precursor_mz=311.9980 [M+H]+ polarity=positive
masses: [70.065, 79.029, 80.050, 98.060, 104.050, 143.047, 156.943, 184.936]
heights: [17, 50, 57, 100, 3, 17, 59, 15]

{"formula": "C11H10BrN3O3", "precursor_ion": "C11H11BrN3O3+", "fragments": "184.936 C5H2BrN2O+, 98.060 C5H8NO+, 80.050 C5H6N+, 70.065 C4H8N+", "rdbe": "8", "smiles": "NC(=O)C1(c2nc(-c3ccc(Br)o3)no2)CCC1", "instrument": "Bruker timsTOF Pro 2", "collision_energy": "60 eV", "ccs": "158.5"}
